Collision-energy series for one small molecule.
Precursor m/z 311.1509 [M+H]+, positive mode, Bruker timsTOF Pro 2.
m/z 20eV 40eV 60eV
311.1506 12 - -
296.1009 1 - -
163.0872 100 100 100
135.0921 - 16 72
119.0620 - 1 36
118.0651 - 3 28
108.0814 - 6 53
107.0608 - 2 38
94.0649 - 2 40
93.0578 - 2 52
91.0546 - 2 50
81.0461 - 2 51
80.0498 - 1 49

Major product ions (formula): 163.0872 C9H11N2O+, 135.0921 C8H11N2+, 119.0620 C7H7N2+, 118.0651 C8H8N+, 107.0608 C6H7N2+, 93.0578 C6H7N+, 91.0546 C7H7+, 81.0461 C4H5N2+
Which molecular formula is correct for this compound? C17H18N4O2
Please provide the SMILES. O=C1NCc2ccc(NC(=O)c3n[nH]c4c3CCCCC4)cc21
Title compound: N-(3-oxo-2,3-dihydro-1H-isoindol-5-yl)-1H,4H,5H,6H,7H,8H-cyclohepta[c]pyrazole-3-carboxamide
